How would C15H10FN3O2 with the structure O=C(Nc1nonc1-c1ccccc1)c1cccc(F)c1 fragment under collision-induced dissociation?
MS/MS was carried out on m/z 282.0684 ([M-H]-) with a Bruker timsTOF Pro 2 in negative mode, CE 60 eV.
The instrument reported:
> 30 %: m/z 75.023; 95.029; 120.025; 163.032
≤ 5 %: m/z 87.022; 145.022
CCS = 160.6
